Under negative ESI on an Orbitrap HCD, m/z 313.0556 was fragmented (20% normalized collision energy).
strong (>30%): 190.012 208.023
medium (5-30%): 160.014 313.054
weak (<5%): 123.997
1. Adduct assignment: [M-H]-
2. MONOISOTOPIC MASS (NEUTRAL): 314.0627
3. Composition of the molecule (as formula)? C12H9F3N4O3
4. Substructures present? amide, nitro, benzene ring, pyrazole, trifluoromethyl
5. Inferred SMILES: Cn1ccc(NC(=O)c2ccc(C(F)(F)F)cc2[N+](=O)[O-])n1
6. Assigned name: N-(1-methyl-1H-pyrazol-3-yl)-2-nitro-4-(trifluoromethyl)benzamide
